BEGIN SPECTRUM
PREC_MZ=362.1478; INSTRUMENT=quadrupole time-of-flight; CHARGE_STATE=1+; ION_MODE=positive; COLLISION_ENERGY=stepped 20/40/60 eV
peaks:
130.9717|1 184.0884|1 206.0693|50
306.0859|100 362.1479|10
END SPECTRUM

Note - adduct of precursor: [M+Na]+
Enter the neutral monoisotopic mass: 339.1583
Observed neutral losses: C4H8 (butene) to 306.0859
Anyone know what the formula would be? C19H21N3O3
Report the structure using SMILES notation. CC(C)(C)OC(=O)CCc1nc(Cc2cccc3cccnc23)no1
